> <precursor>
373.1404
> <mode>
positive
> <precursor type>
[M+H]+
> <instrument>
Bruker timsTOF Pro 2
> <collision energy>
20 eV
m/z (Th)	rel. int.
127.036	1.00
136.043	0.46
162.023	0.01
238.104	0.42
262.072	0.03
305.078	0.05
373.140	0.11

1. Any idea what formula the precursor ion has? C17H23F2N2O3S+
2. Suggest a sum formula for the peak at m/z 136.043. C4H10NO2S+
3. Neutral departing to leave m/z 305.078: C5H8
4. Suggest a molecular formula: C17H22F2N2O3S
5. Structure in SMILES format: O=C(N1CCS(=O)(=O)CC1)N(Cc1c(F)cccc1F)C1CCCC1
